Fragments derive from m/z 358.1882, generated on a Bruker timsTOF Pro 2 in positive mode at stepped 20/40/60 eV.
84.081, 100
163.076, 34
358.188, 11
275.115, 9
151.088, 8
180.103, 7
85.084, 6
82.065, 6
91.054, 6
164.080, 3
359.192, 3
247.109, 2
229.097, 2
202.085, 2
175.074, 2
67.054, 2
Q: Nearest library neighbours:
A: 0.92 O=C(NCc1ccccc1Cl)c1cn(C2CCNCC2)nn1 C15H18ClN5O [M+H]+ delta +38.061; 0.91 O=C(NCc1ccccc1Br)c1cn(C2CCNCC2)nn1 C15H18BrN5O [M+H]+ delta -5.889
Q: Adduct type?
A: [M+H]+
Q: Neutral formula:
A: C18H23N5O3
Q: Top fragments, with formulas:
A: 275.115 C13H15N4O3+; 180.103 C10H14NO2+; 163.076 C10H11O2+; 91.054 C7H7+; 84.081 C5H10N+; 82.065 C5H8N+
Q: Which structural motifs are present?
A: amide, secondary amine, benzene ring, piperidine
Q: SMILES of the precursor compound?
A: O=C(NCCc1ccc2c(c1)OCCO2)c1cn(C2CCNCC2)nn1
